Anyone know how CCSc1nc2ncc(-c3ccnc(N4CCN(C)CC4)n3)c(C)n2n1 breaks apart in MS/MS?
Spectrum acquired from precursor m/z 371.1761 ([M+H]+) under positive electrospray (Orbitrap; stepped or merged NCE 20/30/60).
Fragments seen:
mass=58.0649;height=7 (C3H8N+)
mass=84.0805;height=3 (C5H10N+)
mass=146.0708;height=28 (C8H8N3+)
mass=160.0865;height=8 (C9H10N3+)
mass=187.0975;height=3
mass=212.0928;height=3
mass=238.0830;height=6 (C11H8N7+)
mass=252.0987;height=4 (C12H10N7+)
mass=253.1065;height=37
mass=254.1143;height=42 (C12H12N7+)
mass=314.1183;height=100 (C14H16N7S+)
mass=371.1763;height=70 (C17H23N8S+)
